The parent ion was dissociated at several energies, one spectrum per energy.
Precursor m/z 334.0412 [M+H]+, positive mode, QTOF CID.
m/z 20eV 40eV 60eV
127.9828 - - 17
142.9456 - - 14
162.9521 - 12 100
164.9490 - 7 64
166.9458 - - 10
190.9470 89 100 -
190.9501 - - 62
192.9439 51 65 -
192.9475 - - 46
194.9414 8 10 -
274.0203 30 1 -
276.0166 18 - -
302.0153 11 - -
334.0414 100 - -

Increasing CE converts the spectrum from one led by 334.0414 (C14H15Cl2FNO3+) to one led by 162.9521 (C6H2Cl2F+).
Q: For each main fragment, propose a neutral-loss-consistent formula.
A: 302.0153 C13H11Cl2FNO2+; 274.0203 C12H11Cl2FNO+; 190.9470 C7H2Cl2FO+; 162.9521 C6H2Cl2F+; 127.9828 C6H2ClF+
Q: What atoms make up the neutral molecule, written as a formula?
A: C14H14Cl2FNO3
Q: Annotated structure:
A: Clc1cc(Cl)c(F)cc1C(=O)N1CCC(C(=O)OC)CC1
